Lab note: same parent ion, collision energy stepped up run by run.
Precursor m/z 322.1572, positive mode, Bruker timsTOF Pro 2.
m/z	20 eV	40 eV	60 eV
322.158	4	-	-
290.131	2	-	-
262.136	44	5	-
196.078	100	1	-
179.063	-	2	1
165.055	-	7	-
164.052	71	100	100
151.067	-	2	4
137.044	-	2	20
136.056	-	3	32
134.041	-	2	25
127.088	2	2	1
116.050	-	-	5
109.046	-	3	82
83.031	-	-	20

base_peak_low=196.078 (C10H11FNO2+); base_peak_high=164.052 (C9H7FNO+)
{"adduct": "[M+H]+", "fragments": "262.136 C14H17FN3O+; 196.078 C10H11FNO2+; 164.052 C9H7FNO+; 136.056 C8H7FN+; 134.041 C8H5FN+; 109.046 C7H6F+", "formula": "C16H20FN3O3", "smiles": "n1nc(C(C)(C)C)oc1CNc1cc(C(=O)OC)cc(F)c1C"}
